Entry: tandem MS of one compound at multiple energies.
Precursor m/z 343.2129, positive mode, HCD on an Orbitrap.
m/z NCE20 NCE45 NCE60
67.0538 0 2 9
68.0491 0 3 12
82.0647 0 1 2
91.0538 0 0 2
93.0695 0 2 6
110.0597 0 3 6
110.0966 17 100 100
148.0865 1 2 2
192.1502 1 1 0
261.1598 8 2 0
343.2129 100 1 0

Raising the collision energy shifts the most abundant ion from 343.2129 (C19H27N4O2+) to 110.0966 (C7H12N+).
- How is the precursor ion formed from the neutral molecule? [M+H]+
- Dominant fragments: 110.0966 C7H12N+, 68.0491 C4H6N+
- Formula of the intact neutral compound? C19H26N4O2
- Suggested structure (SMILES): Cc1cnn(C2CC3CCC(C2)N3C(=O)CCc2c(C)noc2C)c1
